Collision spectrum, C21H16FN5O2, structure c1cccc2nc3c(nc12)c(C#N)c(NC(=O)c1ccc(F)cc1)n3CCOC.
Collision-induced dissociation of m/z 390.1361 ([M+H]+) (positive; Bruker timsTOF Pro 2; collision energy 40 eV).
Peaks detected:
75.0234/3 (C6H3+), 95.0303/23 (C6H4F+), 105.0341/12, 123.0249/100 (C7H4FO+)
Collision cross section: 195.1
